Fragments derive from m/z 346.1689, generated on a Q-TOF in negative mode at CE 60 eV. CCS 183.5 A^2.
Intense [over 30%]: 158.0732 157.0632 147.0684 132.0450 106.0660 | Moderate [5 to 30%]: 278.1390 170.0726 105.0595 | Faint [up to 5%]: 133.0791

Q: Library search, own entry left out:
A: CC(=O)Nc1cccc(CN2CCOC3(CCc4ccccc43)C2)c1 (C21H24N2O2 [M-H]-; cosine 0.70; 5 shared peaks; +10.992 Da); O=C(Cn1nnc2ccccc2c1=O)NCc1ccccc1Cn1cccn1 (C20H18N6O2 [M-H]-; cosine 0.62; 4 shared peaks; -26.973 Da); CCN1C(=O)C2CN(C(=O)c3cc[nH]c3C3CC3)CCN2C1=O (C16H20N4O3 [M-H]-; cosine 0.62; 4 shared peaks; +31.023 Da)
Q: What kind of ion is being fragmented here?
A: [M-H]-
Q: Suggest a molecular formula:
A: C20H21N5O
Q: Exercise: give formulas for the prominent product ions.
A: 170.0726 C10H8N3-; 158.0732 C9H8N3-; 133.0791 C8H9N2-; 132.0450 C8H6NO-; 106.0660 C7H8N-; 105.0595 C7H7N-
Q: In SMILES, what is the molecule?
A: CC(=O)Nc1cccc(CN2CCn3c(nnc3-c3ccccc3)C2)c1
